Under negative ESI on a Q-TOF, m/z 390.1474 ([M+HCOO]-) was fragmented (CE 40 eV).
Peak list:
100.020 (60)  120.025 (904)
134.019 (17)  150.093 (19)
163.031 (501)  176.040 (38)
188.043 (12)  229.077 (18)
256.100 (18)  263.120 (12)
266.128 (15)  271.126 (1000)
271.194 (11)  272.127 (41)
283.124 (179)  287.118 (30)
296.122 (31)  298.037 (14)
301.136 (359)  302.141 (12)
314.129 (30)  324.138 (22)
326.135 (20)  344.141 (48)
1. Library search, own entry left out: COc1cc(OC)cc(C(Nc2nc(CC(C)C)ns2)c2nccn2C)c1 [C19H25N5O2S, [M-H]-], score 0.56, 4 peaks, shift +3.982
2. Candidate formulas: C19H24NO3P (-0.5 ppm), C18H20FN3O3 (+0.9 ppm), C16H19F4N3O (+8.0 ppm); 56 CHNOPSFCl formulas within 10 ppm
3. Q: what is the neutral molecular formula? C18H20FN3O3
4. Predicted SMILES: c1cc(F)c(C#N)cc1C(=O)N1CCC(C2OCCC2C(N)=O)CC1
